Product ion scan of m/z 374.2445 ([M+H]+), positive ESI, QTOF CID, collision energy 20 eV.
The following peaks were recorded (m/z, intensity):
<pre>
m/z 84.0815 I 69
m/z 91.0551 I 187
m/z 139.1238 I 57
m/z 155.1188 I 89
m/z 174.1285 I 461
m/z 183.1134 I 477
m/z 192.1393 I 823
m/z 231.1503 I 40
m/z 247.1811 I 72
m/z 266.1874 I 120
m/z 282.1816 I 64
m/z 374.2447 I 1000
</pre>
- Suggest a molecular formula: C21H31N3O3
- Report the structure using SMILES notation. CC(=O)N1CCC(CNC(=O)N2CCC(OCc3ccccc3)CC2)CC1
- Compound: N-[(1-acetylpiperidin-4-yl)methyl]-4-(benzyloxy)piperidine-1-carboxamide
